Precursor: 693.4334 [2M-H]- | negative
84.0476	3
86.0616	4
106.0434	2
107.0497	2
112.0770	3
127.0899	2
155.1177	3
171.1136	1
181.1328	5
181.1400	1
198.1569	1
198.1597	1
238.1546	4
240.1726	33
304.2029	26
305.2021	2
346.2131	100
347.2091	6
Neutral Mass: 347.2209
Formula: C19H29N3O3
Smiles: CC(=O)N1CCN(CCNC(=O)C(C)(C)Cc2ccc(O)cc2)CC1
Name: N-[2-(4-acetylpiperazin-1-yl)ethyl]-3-(4-hydroxyphenyl)-2,2-dimethylpropanamide
Instrument: Bruker timsTOF Pro 2
Collision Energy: 60 eV
Ccs: 271.5
